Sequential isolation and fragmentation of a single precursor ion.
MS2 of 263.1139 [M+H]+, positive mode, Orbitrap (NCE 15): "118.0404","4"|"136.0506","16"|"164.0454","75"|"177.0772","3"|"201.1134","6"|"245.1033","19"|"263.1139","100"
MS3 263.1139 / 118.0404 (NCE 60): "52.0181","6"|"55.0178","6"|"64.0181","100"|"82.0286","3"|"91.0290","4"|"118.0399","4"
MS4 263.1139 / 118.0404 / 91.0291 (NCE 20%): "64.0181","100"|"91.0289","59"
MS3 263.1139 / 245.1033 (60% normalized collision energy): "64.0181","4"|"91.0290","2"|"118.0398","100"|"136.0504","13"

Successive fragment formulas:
C12H15N4O3+, minus C6H11NO3 gives C6H4N3+, minus CHN gives C5H3N2+
C12H15N4O3+, minus H2O gives C12H13N4O2+
Deduce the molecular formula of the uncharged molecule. C12H14N4O3
Compound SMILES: OC(=O)CCCN(C)C(=O)c1ncnc2[nH]ccc12
